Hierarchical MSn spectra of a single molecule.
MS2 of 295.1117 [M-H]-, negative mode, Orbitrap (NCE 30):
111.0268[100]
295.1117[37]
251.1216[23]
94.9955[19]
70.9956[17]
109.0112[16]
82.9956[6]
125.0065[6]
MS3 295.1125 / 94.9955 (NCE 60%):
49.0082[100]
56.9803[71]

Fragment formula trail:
C14H19N2O3S-, minus C9H16N2O3 gives C5H3S-
Assigned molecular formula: C14H20N2O3S. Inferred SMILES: c1cc(C(=O)N2CCCN(CC(=O)O)CC2)sc1CC.
